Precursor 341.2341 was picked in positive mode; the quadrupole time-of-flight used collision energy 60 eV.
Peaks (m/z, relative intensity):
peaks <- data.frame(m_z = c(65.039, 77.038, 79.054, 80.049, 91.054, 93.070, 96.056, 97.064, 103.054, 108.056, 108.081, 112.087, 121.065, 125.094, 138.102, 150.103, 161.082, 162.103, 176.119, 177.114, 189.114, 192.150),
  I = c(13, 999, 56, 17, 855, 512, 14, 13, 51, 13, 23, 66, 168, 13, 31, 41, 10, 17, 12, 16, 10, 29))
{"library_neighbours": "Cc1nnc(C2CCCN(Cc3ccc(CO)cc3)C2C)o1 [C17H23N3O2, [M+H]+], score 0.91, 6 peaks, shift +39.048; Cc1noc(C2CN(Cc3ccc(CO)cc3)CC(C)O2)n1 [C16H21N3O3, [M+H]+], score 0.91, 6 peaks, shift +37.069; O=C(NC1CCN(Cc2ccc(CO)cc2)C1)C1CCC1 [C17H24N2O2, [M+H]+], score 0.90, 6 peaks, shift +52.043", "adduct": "[M+H]+", "formula": "C20H28N4O", "precursor_ion": "C20H29N4O+", "fragments": "93.070 C7H9+; 91.054 C7H7+; 77.038 C6H5+", "smiles": "CC(C)c1n[nH]c(C2CN(Cc3ccc(CO)cc3)CC2C2CC2)n1"}
